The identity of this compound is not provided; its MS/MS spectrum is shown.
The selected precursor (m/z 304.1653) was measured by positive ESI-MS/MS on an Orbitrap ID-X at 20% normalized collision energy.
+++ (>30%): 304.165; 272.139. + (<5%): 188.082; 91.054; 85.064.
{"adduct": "[M+H]+", "neutral_mass": "303.1583", "precursor_ion": "C16H22N3O3+", "fragments": "272.139 C15H18N3O2+", "formula": "C16H21N3O3", "smiles": "COCc1nc2ccccc2n1CC(=O)NCC1CCCO1"}
